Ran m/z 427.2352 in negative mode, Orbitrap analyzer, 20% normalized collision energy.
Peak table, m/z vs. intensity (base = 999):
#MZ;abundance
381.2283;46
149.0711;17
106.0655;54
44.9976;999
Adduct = [M+HCOO]-
Formula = C22H30N4O2
Smiles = c1cc(C(CNC(=O)Nc2cccc(C)c2)N2CCN(C)CC2)ccc1OC
